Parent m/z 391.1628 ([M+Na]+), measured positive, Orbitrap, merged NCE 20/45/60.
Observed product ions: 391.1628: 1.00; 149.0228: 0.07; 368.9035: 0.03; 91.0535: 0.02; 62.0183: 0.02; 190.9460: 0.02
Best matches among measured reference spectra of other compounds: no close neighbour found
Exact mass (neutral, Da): 368.1736
Deduce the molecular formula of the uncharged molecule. C21H24N2O4
Molecule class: Ethers
Which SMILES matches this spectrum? CC1(C)OC(C(=O)NCc2ccccc2)C(C(=O)NCc2ccccc2)O1
Name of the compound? N~4~,N~5~-dibenzyl-2,2-dimethyl-1,3-dioxolane-4,5-dicarboxamide
